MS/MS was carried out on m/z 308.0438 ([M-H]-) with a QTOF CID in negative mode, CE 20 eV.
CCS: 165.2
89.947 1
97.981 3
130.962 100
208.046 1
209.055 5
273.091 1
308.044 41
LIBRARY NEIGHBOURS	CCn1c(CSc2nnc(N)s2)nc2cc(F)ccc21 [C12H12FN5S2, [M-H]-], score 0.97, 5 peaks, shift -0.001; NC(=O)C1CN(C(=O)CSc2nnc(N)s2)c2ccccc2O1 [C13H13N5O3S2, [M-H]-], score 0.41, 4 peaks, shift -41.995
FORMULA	C12H12FN5S2
PRECURSOR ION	C12H11FN5S2-
RDBE	9
GROUPS	thioether, benzene ring, imidazole, aryl fluoride
SMILES	CCn1c(CSc2nnc(N)s2)nc2c(F)cccc21
